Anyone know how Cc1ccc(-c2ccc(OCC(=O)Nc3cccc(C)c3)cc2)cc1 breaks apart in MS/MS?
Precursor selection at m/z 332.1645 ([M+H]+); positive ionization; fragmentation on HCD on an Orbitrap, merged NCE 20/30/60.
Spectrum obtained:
(91.0539,16) C7H7+;
(108.0805,25) C7H10N+;
(120.0806,100) C8H10N+;
(152.0619,21) C12H8+;
(154.0775,29) C12H10+;
(167.0855,21) C13H11+;
(169.1011,40) C13H13+;
(183.0806,17) C13H11O+;
(184.0882,50) C13H12O+;
(197.0961,79) C14H13O+;
(332.1645,34) C22H22NO2+
